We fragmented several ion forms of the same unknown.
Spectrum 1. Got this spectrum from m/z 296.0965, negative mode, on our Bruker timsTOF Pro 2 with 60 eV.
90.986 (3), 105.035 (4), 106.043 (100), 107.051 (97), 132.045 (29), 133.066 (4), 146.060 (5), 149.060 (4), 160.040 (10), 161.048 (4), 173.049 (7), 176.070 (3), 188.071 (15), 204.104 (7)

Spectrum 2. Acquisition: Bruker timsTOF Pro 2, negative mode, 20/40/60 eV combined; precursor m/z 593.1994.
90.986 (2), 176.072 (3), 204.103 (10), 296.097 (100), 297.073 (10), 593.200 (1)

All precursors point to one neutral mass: 297.1038 from 296.0965 as [M-H]-, 297.1033 from 593.1994 as [2M-H]-.
Formula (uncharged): C14H19NO4S. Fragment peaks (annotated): from the [2M-H]- precursor, 296.097 C14H18NO4S-; 204.103 C12H14NO2-; 176.072 C10H10NO2-. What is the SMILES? Cc1ccc(C(=O)N2CCS(=O)(=O)C(C)(C)C2)cc1O.
